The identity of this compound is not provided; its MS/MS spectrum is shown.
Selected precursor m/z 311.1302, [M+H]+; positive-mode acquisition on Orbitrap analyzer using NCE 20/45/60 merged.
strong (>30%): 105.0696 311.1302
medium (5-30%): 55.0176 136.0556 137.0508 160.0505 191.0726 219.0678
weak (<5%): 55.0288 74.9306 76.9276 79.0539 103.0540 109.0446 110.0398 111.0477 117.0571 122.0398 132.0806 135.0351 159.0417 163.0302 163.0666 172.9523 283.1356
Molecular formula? C17H15FN4O
Identify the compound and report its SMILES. Cc1ccc(Cc2n[nH]c(Nc3ccccc3F)nc2=O)cc1
